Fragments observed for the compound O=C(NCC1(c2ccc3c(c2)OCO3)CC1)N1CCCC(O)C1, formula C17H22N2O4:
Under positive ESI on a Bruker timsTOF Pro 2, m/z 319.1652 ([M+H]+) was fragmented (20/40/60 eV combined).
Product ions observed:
84.0821 57
85.0660 4
89.0399 4
91.0552 3
102.0922 18
115.0551 7
117.0708 9
128.0713 69
135.0451 9
145.0656 11
145.0979 15
147.0449 15
163.0636 5
175.0761 13
192.1028 100
319.1662 81
CCS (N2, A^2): 170.2
